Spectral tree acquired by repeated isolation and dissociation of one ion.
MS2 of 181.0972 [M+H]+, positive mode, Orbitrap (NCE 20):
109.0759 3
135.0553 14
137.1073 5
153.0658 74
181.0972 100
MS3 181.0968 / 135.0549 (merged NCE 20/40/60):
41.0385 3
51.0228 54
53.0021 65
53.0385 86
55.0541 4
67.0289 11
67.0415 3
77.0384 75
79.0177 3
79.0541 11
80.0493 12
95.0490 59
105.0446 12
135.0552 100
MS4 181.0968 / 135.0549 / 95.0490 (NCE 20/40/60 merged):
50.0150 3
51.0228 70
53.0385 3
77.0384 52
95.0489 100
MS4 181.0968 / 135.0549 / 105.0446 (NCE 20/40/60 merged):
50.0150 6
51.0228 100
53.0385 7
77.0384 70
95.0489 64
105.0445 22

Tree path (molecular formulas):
C9H13N2O2+, minus C2H6O gives C7H7N2O+, minus CN2 gives C6H7O+
C9H13N2O2+, minus C2H6O gives C7H7N2O+, minus CH2O gives C6H5N2+
formula	C9H12N2O2
name	3-cyclopropyl-1-ethyl-1H-pyrazole-5-carboxylic acid
smiles	CCn1nc(C2CC2)cc1C(=O)O
